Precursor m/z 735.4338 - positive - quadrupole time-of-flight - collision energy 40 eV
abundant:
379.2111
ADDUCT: [2M+Na]+
FORMULA: C20H28N4O2
FRAGMENTS: 379.2111 C20H28N4NaO2+
SMILES: CC(C)(C)c1nc(C(C)(C)NC(=O)NC(c2ccccc2)C2CC2)no1
NAME: 3-[2-(5-tert-butyl-1,2,4-oxadiazol-3-yl)propan-2-yl]-1-[cyclopropyl(phenyl)methyl]urea
